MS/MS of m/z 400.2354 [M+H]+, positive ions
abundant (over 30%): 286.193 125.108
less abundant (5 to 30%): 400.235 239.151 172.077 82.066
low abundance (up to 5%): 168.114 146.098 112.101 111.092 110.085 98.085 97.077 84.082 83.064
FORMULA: C21H29N5O3
GROUPS: amide; methoxy; tertiary amine; benzene ring; piperazine
SMILES: COCc1noc(C(C)N2CCN(CC(=O)N3CCCc4ccccc43)CC2)n1
INSTRUMENT: Bruker timsTOF Pro 2
COLLISION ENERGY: stepped 20/40/60 eV
CCS: 198.4
